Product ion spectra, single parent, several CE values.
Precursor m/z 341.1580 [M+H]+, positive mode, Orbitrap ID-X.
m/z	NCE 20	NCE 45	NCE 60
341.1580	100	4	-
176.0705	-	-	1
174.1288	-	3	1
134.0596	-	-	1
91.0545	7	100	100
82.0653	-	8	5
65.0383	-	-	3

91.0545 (C7H7+) becomes the base peak at high energy, while 341.1580 (C16H20F3N4O+) holds that role at low energy.
- What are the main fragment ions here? 91.0545 C7H7+
- Which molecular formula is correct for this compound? C16H19F3N4O
- What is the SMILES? Cn1c(C(F)(F)F)nn(C2CCN(Cc3ccccc3)CC2)c1=O
